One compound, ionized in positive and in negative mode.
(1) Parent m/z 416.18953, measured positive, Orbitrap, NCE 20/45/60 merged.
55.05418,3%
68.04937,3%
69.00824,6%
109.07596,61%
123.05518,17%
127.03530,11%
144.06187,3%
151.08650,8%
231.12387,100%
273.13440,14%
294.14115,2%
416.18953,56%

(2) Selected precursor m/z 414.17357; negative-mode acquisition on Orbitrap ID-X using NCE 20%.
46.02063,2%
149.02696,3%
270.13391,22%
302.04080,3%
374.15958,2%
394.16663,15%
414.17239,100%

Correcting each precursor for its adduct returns 415.1823 from 416.18953 as [M+H]+; 415.1808 from 414.17357 as [M-H]-.
- Formula: C21H23F2N5O2
- Which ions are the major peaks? from the [M-H]- precursor, 394.16663 C21H21FN5O2-; 270.13391 C14H16N5O-
- Give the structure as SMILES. C(Cc1c(C)nn(-c2nc(=O)c(C)c(C)[nH]2)c1C)C(=O)NCc1c(F)cccc1F
